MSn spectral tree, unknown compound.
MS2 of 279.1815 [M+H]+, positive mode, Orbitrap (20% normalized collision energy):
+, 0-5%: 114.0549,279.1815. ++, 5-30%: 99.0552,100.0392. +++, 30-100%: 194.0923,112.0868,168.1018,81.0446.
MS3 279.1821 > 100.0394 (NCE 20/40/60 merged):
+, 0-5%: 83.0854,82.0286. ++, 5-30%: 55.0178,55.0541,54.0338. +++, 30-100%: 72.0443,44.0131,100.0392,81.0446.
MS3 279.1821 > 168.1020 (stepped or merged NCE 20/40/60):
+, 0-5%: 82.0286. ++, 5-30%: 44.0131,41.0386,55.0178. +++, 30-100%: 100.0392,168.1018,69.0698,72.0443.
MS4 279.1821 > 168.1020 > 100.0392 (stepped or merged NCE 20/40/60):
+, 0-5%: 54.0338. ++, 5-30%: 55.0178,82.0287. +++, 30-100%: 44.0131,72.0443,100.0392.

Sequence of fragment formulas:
C14H23N4O2+ -(C10H17N3)-> C4H6NO2+
C14H23N4O2+ -(C5H9N3)-> C9H14NO2+ -(C5H8)-> C4H6NO2+
1. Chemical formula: C14H22N4O2
2. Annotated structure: CN(Cc1ccn[nH]1)C(=O)CCC(=O)NC1CCCC1
